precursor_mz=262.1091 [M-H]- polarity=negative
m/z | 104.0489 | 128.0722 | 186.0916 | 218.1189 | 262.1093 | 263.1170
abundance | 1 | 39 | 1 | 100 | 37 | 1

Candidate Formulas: C11H18FNO5 (-2.0 ppm), C14H17NO4 (+2.4 ppm), C7H14FN7O3 (+8.2 ppm), C14H18ClN3 (-9.7 ppm); 15 CHNOPSFCl formulas within 10 ppm
Formula: C14H17NO4
Precursor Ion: C14H16NO4-
Neutral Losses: CO2 (carbon dioxide) to 218.1189
Name: 3-[(2-cyclopropyl-2-methoxyacetamido)methyl]benzoic acid
Smiles: COC(C(=O)NCc1cccc(C(=O)O)c1)C1CC1
Instrument: Bruker timsTOF Pro 2
Collision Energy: 20 eV
Ccs: 170.5
